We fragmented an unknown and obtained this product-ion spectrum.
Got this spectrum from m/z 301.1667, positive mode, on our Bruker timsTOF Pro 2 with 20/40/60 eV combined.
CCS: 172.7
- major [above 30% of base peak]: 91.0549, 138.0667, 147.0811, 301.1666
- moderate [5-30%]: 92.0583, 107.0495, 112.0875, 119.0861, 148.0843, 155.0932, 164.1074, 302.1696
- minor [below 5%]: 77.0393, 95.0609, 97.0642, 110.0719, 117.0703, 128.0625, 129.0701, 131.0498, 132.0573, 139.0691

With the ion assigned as [M+H]+, the free molecule has mass 301.1667 - 1.0073 = 300.1594.
Within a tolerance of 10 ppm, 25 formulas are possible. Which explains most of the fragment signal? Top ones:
C13H21FN4O3 -1.2 ppm, 96%
C16H20N4O2 +2.7 ppm, 95%
C14H25N2O3P -2.9 ppm, 97%
Tie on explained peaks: C16H20N4O2 vs C14H25N2O3P. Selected C16H20N4O2 at +2.7 ppm, RDBE 9.
What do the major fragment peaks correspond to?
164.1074 C10H14NO+, loss of C6H7N3O
155.0932 C6H11N4O+, loss of C10H10O
147.0811 C10H11O+, loss of C6H10N4O
138.0667 C6H8N3O+, loss of C10H13NO
119.0861 C9H11+, loss of C7H10N4O2
112.0875 C5H10N3+, loss of C11H11NO2
110.0719 C5H8N3+, loss of C11H13NO2
107.0495 C7H7O+, loss of C9H14N4O
91.0549 C7H7+, loss of C9H14N4O2; benzyl/tropylium
Product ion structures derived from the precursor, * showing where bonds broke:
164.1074 *NC(C)C1COc2ccccc21
155.0932 *NC(=O)Nc1cc(C)n(C)n1
147.0811 *C(C)C1COc2ccccc21
138.0667 *C(=O)Nc1cc(C)n(C)n1
So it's Cc1cc(NC(=O)NC(C)C2COc3ccccc32)nn1C, which fits C16H20N4O2.
